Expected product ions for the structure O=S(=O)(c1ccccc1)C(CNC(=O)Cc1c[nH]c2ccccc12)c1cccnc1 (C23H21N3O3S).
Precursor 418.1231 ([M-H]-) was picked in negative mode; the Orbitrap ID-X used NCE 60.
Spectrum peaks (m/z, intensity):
strong (>30%): 130.0651 [C9H8N-] 166.0648 168.0805 173.0706 [C10H9N2O-]
medium (5-30%): 41.9979 [CNO-] 63.9617 [O2S-] 92.0497 [C6H6N-] 146.0599 [C9H8NO-]
